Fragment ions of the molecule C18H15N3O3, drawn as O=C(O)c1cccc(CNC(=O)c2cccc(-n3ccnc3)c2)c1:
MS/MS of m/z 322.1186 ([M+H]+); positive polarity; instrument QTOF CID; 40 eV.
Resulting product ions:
dominant (30-100%) | 135.045 [C8H7O2+] 171.056 [C10H7N2O+] 304.109 [C18H14N3O2+]
intermediate (5-30%) | 144.068 [C9H8N2+] 322.119 [C18H16N3O3+] 276.113 [C17H14N3O+] 233.107 143.062 [C9H7N2+] 170.072 [C10H8N3+] 231.092
minor (0-5%) | 107.049 [C7H7O+] 206.098 232.100 116.050 [C8H6N+] 77.038 [C6H5+] 79.054 [C6H7+]
Ion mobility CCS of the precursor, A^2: 176.7
